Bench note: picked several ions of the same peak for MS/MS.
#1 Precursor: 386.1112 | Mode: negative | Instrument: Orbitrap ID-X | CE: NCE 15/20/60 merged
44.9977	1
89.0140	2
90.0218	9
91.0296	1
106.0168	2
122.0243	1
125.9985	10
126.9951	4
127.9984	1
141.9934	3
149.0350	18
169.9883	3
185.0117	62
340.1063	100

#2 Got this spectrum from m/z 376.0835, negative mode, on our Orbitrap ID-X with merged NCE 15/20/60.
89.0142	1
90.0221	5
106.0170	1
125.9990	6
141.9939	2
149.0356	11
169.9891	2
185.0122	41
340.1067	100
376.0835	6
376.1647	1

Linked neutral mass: 341.1130 from 386.1112 as [M+HCOO]-, 341.1141 from 376.0835 as [M+Cl]-
Q: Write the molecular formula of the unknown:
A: C15H20ClN3O4
Q: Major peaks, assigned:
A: from the [M+HCOO]- precursor, 340.1063 C15H19ClN3O4-, 185.0117 C7H6ClN2O2-, 149.0350 C7H5N2O2-, 125.9985 C5H3ClN2-, 90.0218 C5H2N2-
Q: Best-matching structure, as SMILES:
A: C1CC(C)OC(CNC(=O)Nc2cnc(C(=O)OC)c(Cl)c2)C1
